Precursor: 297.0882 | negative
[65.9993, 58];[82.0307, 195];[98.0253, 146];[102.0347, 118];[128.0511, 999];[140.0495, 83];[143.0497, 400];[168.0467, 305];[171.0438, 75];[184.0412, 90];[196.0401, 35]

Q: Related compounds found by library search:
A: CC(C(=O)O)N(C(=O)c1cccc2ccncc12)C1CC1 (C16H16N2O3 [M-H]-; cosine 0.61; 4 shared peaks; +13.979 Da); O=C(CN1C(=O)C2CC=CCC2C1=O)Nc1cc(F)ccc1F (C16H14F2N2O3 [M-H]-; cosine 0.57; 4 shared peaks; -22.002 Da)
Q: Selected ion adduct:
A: [M-H]-
Q: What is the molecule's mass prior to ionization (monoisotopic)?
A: 298.0954
Q: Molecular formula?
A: C16H14N2O4
Q: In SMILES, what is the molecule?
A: Cc1cc(OCC(=O)Nc2ccc(O)c3ccccc23)no1
Q: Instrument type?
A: Bruker timsTOF Pro 2
Q: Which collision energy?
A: 60 eV
Q: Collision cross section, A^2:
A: 163.7
